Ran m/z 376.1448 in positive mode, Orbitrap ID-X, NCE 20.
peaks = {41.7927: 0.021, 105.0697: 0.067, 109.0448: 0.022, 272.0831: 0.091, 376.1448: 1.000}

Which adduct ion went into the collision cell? [M+H]+. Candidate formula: C22H18FN3O2. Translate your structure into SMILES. O=c1c2ncccc2n(Cc2ccccc2F)c(=O)n1CCc1ccccc1.
